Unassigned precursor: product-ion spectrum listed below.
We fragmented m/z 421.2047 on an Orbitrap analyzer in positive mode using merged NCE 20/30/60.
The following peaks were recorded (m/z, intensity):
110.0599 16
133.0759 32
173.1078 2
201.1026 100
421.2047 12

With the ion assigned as [M+H]+, the free molecule has mass 421.2047 - 1.0073 = 420.1974.
Mass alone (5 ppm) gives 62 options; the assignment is C24H25FN4O2, error +3.0 ppm, RDBE 14.
Main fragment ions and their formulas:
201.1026 C12H13N2O+, loss of C12H13FN2O
133.0759 C8H9N2+, loss of C16H17FN2O2
Substructure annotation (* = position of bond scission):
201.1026 *CCc1c(C)nc2c(C)cccn2c1=O
Molecule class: Pyridopyrimidines
Solution: Ocaperidone (C24H25FN4O2), SMILES Cc1nc2c(C)cccn2c(=O)c1CCN1CCC(c2noc3cc(F)ccc23)CC1.
